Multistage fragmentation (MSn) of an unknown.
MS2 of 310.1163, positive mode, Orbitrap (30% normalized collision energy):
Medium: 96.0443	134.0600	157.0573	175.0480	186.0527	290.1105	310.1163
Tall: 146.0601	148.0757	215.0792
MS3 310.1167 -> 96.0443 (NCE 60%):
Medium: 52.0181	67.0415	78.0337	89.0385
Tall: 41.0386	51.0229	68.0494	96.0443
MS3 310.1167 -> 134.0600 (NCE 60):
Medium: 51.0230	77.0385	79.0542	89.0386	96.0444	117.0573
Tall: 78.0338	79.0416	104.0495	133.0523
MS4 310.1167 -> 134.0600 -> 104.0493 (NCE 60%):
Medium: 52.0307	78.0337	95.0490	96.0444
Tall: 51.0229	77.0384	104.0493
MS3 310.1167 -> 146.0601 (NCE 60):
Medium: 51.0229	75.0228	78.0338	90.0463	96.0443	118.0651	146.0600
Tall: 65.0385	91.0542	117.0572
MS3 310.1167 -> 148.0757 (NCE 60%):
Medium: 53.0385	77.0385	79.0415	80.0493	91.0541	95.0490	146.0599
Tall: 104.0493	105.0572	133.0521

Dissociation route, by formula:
C15H15F3N3O+ -(C10H9F3N2)-> C5H6NO+
C15H15F3N3O+ -(C7H7F3N2)-> C8H8NO+ -(CH2O)-> C7H6N+
C15H15F3N3O+ -(C6H7F3N2)-> C9H8NO+
C15H15F3N3O+ -(C6H5F3N2)-> C9H10NO+
Question: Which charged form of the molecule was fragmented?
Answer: [M+H]+
Question: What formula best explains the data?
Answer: C15H14F3N3O
Question: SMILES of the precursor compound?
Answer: FC(F)(F)c1cccnc1N1CC(COc2cccnc2)C1
